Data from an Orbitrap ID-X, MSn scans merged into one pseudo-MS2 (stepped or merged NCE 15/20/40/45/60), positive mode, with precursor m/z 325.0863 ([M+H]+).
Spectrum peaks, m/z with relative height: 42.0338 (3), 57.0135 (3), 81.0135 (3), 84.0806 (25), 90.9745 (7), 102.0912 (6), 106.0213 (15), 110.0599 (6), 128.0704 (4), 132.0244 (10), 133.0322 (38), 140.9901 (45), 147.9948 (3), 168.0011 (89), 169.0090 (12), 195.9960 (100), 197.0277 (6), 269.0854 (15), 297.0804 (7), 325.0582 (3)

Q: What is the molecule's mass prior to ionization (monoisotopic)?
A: 324.0789
Q: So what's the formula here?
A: C14H14ClFN4O2
Q: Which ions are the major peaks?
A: 128.0704 C6H10NO2+; 110.0599 C6H8NO+; 102.0912 C5H12NO+; 84.0806 C5H10N+; 42.0338 C2H4N+
Q: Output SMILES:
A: CCC1(O)CN(C(=O)c2cn(-c3cccc(Cl)c3F)nn2)C1
